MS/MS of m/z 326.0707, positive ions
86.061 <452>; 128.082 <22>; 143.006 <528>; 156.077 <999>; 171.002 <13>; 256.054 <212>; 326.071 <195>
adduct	[M+H]+
formula	C14H13ClFN3O3
smiles	O=C(Cc1c(F)cccc1Cl)N1CCOCC1c1ncon1
instrument	Bruker timsTOF Pro 2
collision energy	20 eV
ccs	163.6
